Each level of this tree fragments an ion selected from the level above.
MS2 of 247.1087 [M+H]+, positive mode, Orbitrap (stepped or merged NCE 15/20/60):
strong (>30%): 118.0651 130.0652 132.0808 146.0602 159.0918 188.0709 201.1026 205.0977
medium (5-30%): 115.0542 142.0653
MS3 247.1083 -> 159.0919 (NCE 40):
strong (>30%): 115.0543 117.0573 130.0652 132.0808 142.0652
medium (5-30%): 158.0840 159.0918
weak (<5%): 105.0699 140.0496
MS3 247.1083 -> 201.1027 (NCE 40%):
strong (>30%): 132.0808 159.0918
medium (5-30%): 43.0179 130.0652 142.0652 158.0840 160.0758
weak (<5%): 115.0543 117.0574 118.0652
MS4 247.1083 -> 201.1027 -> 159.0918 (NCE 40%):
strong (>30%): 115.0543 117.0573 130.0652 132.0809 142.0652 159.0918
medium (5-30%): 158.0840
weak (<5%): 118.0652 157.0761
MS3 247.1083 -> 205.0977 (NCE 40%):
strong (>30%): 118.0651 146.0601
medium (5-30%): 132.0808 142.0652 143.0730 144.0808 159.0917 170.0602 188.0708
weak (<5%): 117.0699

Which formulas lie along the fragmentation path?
C13H15N2O3+ -(C3H4O3)-> C10H11N2+
C13H15N2O3+ -(CH2O2)-> C12H13N2O+ -(C2H2O)-> C10H11N2+
C13H15N2O3+ -(C2H2O)-> C11H13N2O2+
Formula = C13H14N2O3
Smiles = CC(=O)NC(Cc1c[nH]c2ccccc12)C(=O)O
Name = N-Acetyl-L-tryptophan
